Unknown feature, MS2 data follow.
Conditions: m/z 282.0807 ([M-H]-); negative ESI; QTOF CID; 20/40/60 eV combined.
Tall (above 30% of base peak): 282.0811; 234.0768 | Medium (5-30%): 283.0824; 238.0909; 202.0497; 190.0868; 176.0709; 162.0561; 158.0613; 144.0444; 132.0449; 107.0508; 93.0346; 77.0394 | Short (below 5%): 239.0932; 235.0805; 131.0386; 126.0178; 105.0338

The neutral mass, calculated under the [M-H]- assumption, is 282.0807 + 1.0073 = 283.0880 Da.
Mass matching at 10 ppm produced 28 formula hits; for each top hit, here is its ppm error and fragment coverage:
C11H11F2N5O2 -0.4 ppm, 92%
C13H17NO4S +0.5 ppm, 92%
C12H15FN3O2P -2.2 ppm, 84%
C8H18ClN5O2S +3.5 ppm, 83%
C7H18N5O3PS +4.2 ppm, 92%
On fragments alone C13H17NO4S and C11H11F2N5O2 are a draw. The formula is C13H17NO4S (+0.5 ppm, RDBE 6).
Main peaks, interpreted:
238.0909 C12H16NO2S-, loss of carbon dioxide (CO2)
234.0768 C12H12NO4-, loss of methanethiol (CH4S)
202.0497 C11H8NO3-, loss of C2H8OS
190.0868 C11H12NO2-, loss of C2H4O2S
176.0709 C10H10NO2-, loss of C3H6O2S
162.0561 C9H8NO2-, loss of C4H8O2S
158.0613 C10H8NO-, loss of C3H8O3S
107.0508 C7H7O-, loss of C6H9NO3S
77.0394 C6H5-, loss of C7H11NO4S
Candidate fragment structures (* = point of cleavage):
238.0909 *C(CCSC)NC(=O)c1ccccc1OC
234.0768 *CCC(NC(=O)c1ccccc1OC)C(=O)O
190.0868 *CCC(*)NC(=O)c1ccccc1OC
176.0709 *CC(*)NC(=O)c1ccccc1OC
The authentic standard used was 2-[(2-methoxyphenyl)formamido]-4-(methylsulfanyl)butanoic acid, C13H17NO4S, SMILES c1ccc(OC)c(C(=O)NC(CCSC)C(=O)O)c1.
Stereochemistry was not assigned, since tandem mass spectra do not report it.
